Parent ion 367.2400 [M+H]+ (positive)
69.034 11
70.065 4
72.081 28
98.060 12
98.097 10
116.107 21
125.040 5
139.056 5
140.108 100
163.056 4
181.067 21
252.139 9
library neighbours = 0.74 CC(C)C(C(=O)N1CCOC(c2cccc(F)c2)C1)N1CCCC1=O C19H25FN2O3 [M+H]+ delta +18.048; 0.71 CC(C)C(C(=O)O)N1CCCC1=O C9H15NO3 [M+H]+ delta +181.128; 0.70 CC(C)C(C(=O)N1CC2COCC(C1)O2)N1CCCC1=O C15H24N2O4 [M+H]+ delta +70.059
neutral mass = 366.2319
formula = C20H31FN2O3
groups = amide, tertiary amine, benzene ring, morpholine, aryl fluoride
smiles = CC1CN(C(C)(C)CNC(=O)CCCOc2ccccc2F)CC(C)O1
instrument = Bruker timsTOF Pro 2
collision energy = 40 eV
ccs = 188.4
